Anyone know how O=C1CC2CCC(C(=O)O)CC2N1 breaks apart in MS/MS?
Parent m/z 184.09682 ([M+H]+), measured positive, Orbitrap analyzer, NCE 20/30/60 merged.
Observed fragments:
strong (>30%): 138.09128 [C8H12NO+] 166.08620 [C9H12NO2+] 184.09677 [C9H14NO3+]
medium (5-30%): 60.04420 [C2H6NO+] 67.05388 [C5H7+] 79.05388 [C6H7+] 93.06959 [C7H9+] 95.08526 [C7H11+]
